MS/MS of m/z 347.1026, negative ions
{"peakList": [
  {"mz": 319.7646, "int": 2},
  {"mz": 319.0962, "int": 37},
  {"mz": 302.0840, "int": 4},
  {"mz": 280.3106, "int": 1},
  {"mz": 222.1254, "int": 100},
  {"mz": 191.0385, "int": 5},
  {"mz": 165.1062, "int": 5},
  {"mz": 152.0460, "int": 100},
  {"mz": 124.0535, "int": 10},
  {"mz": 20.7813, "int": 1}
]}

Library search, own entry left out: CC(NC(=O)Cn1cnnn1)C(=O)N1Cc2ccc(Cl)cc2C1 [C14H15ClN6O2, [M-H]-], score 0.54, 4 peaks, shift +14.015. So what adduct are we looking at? [M-H]-. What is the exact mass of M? 348.1102. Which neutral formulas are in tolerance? C15H17ClN6O2 (-0.8 ppm), C9H18F2N4O8 (+1.7 ppm), C13H24ClF2O4P (+8.6 ppm); 96 CHNOPSFCl formulas within 10 ppm. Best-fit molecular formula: C15H17ClN6O2. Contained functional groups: amide, benzene ring, aryl chloride. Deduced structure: CC(NC(=O)Cn1cnnn1)C(=O)N1CCc2c(Cl)cccc2C1. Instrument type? Bruker timsTOF Pro 2. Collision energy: 20/40/60 eV combined. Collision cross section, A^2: 185.5.
